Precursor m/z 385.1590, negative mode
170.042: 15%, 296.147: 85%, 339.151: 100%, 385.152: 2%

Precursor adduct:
[M+HCOO]-
Neutral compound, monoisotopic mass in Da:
340.1598
Suggest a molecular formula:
C17H22F2N2O3
What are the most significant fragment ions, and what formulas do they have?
339.151 C17H21F2N2O3-, 296.147 C16H20F2NO2-, 170.042 C8H6F2NO-
Determine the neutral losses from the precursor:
CH2O2 (formic acid from the adduct) to 339.151
double_bond_equivalents:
7
Groups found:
urea; benzene ring; aryl fluoride
Structural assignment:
O=C(NCCCC1CCCCO1)NC1COc2cc(F)cc(F)c21
What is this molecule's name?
3-(4,6-difluoro-2,3-dihydro-1-benzofuran-3-yl)-1-[3-(oxan-2-yl)propyl]urea
Which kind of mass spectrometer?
Bruker timsTOF Pro 2
CE:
20 eV
Collision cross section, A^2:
190.8
